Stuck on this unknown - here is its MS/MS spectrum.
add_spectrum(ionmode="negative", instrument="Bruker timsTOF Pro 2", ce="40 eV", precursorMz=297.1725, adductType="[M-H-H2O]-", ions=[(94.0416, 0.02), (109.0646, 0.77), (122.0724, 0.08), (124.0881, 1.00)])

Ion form [M-H-H2O]-; neutral M computed as 297.1725 + 19.0178 = 316.1903.
Mass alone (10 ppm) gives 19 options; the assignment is C17H24N4O2, error +1.3 ppm, RDBE 8.
Working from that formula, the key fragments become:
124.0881 C6H10N3-, loss of C11H11NO
122.0724 C6H8N3-, loss of C11H13NO
109.0646 C7H9O-, loss of C10H12N4
The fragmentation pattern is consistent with CCc1noc(C)c1C(=O)N1CCCCC1Cn1cc(C)cn1, formula C17H24N4O2.
